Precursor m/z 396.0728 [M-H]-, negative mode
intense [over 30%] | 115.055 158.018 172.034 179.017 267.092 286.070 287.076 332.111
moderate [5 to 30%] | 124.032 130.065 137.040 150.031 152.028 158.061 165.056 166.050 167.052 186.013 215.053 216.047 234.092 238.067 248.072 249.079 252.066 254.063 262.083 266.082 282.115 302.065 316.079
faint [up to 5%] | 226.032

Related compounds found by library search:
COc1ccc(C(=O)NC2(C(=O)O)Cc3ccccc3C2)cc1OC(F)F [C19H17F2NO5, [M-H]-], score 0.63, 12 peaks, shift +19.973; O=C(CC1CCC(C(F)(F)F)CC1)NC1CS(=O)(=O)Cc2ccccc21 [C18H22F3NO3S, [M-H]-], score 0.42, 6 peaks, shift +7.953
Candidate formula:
C18H17F2NO5S
Label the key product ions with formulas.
172.034 C8H6F2O2-, 158.018 C7H4F2O2-, 115.055 C9H7-
Which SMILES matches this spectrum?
COc1ccc(C(=O)NC2CS(=O)(=O)Cc3ccccc32)cc1OC(F)F
Which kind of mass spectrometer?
Bruker timsTOF Pro 2
Which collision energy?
40 eV
Collision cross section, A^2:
192.7
